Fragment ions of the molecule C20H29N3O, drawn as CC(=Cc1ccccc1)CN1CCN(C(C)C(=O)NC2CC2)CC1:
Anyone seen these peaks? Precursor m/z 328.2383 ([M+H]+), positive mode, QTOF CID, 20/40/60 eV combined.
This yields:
328.2389	28	C20H30N3O+
243.1860	5	C16H23N2+
196.1448	8	C10H18N3O+
131.0859	100	C10H11+
129.0701	9	C10H9+
116.0623	12	C9H8+
115.0544	5	C9H7+
113.1076	3	C6H13N2+
111.0919	5	C6H11N2+
91.0544	55	C7H7+
84.0683	3	C4H8N2+
CCS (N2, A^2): 185.8
